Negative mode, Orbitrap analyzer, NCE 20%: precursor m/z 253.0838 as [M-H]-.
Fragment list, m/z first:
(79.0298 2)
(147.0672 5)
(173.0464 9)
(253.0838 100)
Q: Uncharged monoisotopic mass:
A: 254.0916
Q: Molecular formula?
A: C12H10N6O
Q: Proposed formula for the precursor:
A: C12H9N6O-
Q: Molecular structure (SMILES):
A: Cc1nc2ccc(NC(=O)c3cncnc3)cn2n1
